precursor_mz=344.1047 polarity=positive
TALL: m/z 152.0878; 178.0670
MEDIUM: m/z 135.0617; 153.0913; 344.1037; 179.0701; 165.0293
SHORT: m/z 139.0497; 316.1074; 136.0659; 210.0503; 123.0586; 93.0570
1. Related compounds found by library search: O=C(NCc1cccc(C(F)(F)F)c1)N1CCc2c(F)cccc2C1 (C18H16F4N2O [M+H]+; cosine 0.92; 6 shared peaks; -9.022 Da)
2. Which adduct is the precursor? [M+H]+
3. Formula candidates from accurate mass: C17H14FN3O4 (+1.7 ppm), C15H11F2N7O (-5.5 ppm), C12H20F3N3OS2 (-7.5 ppm); 79 CHNOPSFCl formulas within 10 ppm
4. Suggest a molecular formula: C17H14FN3O4
5. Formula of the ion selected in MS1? C17H15FN3O4+
6. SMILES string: O=C(Nc1cccc([N+](=O)[O-])c1)C(=O)NC1(c2cccc(F)c2)CC1
7. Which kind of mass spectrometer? Bruker timsTOF Pro 2
8. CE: 20 eV
9. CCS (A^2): 184.4
